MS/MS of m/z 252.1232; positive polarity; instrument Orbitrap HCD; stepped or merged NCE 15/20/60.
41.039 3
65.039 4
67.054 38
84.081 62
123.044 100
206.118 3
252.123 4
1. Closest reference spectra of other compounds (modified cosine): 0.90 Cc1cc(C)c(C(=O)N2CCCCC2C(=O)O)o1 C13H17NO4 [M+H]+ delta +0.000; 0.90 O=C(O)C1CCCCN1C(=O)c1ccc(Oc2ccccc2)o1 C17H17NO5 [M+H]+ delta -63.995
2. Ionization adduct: [M+H]+
3. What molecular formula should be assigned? C13H17NO4
4. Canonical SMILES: Cc1oc(C(=O)N(C2CC2)C(C)C(=O)O)cc1C
